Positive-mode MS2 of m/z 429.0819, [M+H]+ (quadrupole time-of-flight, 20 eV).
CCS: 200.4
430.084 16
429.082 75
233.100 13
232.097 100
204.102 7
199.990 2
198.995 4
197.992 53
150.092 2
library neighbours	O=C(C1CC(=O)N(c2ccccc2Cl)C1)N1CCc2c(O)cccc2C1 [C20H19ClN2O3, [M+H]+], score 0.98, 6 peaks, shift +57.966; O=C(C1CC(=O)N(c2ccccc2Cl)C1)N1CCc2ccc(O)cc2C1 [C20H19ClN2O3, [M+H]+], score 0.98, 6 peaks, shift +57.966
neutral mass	428.0736
formula	C21H21BrN2O3
fragments	232.097 C13H14NO3+, 204.102 C12H14NO2+, 197.992 C8H9BrN+
groups	amide, lactam, phenol, benzene ring, aryl bromide
smiles	Cc1cc(N2CC(C(=O)N3CCc4ccc(O)cc4C3)CC2=O)ccc1Br
